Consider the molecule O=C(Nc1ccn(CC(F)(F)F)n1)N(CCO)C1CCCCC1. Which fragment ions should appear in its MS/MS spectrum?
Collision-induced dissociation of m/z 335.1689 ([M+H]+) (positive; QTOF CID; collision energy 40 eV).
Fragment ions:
[83.0859, 0.12] [C6H11+]
[88.0394, 0.07] [C3H6NO2+]
[96.0562, 0.03]
[122.0350, 0.06] [C5H4N3O+]
[144.1390, 0.12] [C8H18NO+]
[146.0527, 0.09] [C5H6F2N3+]
[166.0593, 1.00] [C5H7F3N3+]
[172.0321, 0.09] [C6H4F2N3O+]
[192.0384, 0.75] [C6H5F3N3O+]
[210.0491, 0.02]
[235.0808, 0.11] [C8H10F3N4O+]
[248.1367, 0.02]
[253.0905, 0.03] [C8H12F3N4O2+]
